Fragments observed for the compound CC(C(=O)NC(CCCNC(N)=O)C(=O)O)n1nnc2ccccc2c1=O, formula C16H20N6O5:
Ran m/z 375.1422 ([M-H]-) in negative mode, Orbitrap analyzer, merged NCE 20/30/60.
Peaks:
strong (>30%): 41.9979 [CNO-] 131.0366 131.0815 [C5H11N2O2-] 146.0600 157.0606 174.0547 191.0810 260.1385 332.1342 [C15H18N5O4-] 375.1398 [C16H19N6O5-]
medium (5-30%): 83.0606 [C4H7N2-] 114.0551 [C5H8NO2-] 118.0288 120.0445 144.0443 146.0347
